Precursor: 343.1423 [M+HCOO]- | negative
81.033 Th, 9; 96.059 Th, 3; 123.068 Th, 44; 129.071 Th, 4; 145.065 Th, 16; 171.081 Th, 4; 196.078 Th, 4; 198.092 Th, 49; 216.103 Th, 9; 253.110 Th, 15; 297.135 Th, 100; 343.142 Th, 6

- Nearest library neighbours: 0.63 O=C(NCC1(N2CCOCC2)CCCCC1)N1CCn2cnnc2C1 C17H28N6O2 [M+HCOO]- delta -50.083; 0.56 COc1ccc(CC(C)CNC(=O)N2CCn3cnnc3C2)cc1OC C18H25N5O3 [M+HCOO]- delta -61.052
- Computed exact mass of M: 298.1430
- What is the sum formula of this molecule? C16H18N4O2
- Precursor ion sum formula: C17H19N4O4-
- Annotation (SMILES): O=C(N1CCn2cnnc2C1)C1(O)CCc2ccccc2C1
- Instrument: Bruker timsTOF Pro 2
- CE: stepped 20/40/60 eV
- CCS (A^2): 179.9
